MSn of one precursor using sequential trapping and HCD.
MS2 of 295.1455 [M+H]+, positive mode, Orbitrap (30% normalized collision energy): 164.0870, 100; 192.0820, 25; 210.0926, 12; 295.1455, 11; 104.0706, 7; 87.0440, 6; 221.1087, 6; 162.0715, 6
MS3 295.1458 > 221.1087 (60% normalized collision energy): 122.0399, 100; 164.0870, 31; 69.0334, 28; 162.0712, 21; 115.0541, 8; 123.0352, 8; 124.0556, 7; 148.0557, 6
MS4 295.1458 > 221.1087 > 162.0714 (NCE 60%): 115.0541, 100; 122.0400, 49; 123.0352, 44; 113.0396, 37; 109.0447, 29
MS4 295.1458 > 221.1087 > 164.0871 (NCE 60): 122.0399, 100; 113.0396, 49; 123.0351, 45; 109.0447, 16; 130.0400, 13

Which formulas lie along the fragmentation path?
C15H20FN2O3+ -(C3H6O2)-> C12H14FN2O+ -(C2H5NO)-> C10H9FN+
C15H20FN2O3+ -(C3H6O2)-> C12H14FN2O+ -(C2H3NO)-> C10H11FN+
Question: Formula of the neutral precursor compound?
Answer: C15H19FN2O3
Question: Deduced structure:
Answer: COC(=O)CCNC(=O)C1CCN(c2ccccc2F)C1
